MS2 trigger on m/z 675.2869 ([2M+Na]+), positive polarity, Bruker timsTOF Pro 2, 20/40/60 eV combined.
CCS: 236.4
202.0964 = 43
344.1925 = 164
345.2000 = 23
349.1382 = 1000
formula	C16H18N6O2
fragments	349.1382 C16H18N6NaO2+, 202.0964 C11H12N3O+
name	1-methyl-N-{2-methyl-1-[3-(pyridin-3-yl)-1,2,4-oxadiazol-5-yl]propyl}-1H-imidazole-4-carboxamide
smiles	CC(C)C(NC(=O)c1cn(C)cn1)c1nc(-c2cccnc2)no1
